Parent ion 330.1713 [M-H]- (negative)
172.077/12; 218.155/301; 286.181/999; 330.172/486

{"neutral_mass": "331.1784", "formula": "C19H25NO4", "groups": "carboxylic acid; amide; benzene ring", "smiles": "CC1CCCC(OCc2cccc(NC(=O)C3(C(=O)O)CC3)c2)C1", "name": "1-[(3-{[(3-methylcyclohexyl)oxy]methyl}phenyl)carbamoyl]cyclopropane-1-carboxylic acid", "instrument": "Bruker timsTOF Pro 2", "collision_energy": "20 eV", "ccs": "192.3"}
